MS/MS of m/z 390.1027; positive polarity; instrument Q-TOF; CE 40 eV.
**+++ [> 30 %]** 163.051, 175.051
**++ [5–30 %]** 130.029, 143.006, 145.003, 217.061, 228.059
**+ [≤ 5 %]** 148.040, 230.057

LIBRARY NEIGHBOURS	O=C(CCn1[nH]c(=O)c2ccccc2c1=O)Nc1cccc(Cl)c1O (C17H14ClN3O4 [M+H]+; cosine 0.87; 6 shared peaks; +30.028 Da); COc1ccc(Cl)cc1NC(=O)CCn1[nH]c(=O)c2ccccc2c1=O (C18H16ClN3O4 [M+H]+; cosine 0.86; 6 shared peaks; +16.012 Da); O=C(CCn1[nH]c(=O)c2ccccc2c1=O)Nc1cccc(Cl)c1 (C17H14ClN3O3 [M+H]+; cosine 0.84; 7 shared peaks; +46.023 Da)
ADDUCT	[M+H]+
CANDIDATE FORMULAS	C18H9F2N9 (+1.4 ppm), C19H17ClFN3O3 (+3.0 ppm), C12H19F4N5OS2 (-3.3 ppm); 152 CHNOPSFCl formulas within 10 ppm
FORMULA	C19H17ClFN3O3
FRAGMENTS	228.059 C11H12ClFNO+, 217.061 C11H9N2O3+, 163.051 C8H7N2O2+, 143.006 C7H5ClF+
GROUPS	amide, benzene ring, aryl fluoride, aryl chloride
SMILES	c1(F)cccc(Cl)c1CN(C)C(=O)CCn1[nH]c(=O)c2ccccc2c1=O
NAME	N-[(2-chloro-6-fluorophenyl)methyl]-3-(1,4-dioxo-1,2,3,4-tetrahydrophthalazin-2-yl)-N-methylpropanamide
